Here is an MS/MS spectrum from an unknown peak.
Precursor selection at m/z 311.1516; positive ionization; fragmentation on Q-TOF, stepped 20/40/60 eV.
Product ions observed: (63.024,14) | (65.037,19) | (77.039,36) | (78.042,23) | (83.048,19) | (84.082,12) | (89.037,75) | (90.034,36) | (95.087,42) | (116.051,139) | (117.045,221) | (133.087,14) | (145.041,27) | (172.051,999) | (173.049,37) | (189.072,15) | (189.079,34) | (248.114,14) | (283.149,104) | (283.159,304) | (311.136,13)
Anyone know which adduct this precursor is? [M+H-CH3OH]+. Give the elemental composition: C18H22N4O3. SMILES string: COC(=O)C1(NC(=O)c2cnn(-c3ccccc3)n2)CCC(C)CC1. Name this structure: methyl 4-methyl-1-(2-phenyl-2H-1,2,3-triazole-4-amido)cyclohexane-1-carboxylate.
